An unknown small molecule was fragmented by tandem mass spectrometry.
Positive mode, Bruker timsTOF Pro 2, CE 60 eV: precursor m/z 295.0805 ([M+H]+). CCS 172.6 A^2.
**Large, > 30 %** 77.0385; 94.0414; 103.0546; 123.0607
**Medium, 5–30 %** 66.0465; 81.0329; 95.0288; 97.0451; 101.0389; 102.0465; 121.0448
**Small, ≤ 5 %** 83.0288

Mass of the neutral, [M+H]+ basis: 295.0805 - 1.0073 = 294.0732 Da
Got 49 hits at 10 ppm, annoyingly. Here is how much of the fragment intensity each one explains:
C13H9F3N4O +1.3 ppm, 100%
C15H15FO3S +2.1 ppm, 100%
C10H10F4N4O2 -2.6 ppm, 100%
C16H8F2N4 +5.2 ppm, 100%
C13H12F2N4S -6.3 ppm, 100%
Fragment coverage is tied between C15H15FO3S and C16H8F2N4; the assignment is C15H15FO3S (+2.1 ppm, RDBE 8).
Which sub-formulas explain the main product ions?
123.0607 C8H8F+, loss of C7H8O3S
103.0546 C8H7+, loss of C7H9FO3S
97.0451 C6H6F+, loss of C9H10O3S
94.0414 C6H6O+, loss of C9H10FO2S
77.0385 C6H5+, loss of C9H11FO3S; phenyl
Parts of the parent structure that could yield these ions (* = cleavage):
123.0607 *Cc1cc(F)ccc1C
103.0546 *Cc1cc(*)ccc1C
97.0451 *c1ccc(F)cc1*
94.0414 *Oc1ccc(*)cc1
Our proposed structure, Cc1ccc(F)cc1COc1ccc(S(C)(=O)=O)cc1, matches the formula C15H15FO3S.
